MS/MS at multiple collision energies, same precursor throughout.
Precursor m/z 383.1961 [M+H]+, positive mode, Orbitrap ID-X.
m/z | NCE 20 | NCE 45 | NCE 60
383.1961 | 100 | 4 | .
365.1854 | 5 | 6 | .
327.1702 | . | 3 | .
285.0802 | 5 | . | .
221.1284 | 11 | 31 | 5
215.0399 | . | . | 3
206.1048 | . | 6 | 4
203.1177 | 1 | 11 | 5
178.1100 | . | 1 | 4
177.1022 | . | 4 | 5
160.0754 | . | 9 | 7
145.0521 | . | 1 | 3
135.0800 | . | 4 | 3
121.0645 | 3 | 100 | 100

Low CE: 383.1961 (C22H27N2O4+) most intense. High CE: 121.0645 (C8H9O+) most intense.
Which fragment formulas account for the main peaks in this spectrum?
221.1284 C12H17N2O2+, 203.1177 C12H15N2O+, 121.0645 C8H9O+
Formula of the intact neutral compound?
C22H26N2O4
SMILES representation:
COc1ccc(CCC(=O)Nc2ccc(OC)c(N3CCCCC3=O)c2)cc1
